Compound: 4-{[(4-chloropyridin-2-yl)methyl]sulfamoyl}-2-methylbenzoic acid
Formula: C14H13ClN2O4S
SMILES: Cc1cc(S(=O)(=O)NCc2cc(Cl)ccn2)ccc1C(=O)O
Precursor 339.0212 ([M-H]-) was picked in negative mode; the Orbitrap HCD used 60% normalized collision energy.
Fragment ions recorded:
+ (≤ 5 %): m/z 79.981 187.970 203.988
++ (5–30 %): m/z 49.008 64.970 125.016 154.009 169.019 183.012 202.981
+++ (> 30 %): m/z 63.962 141.011
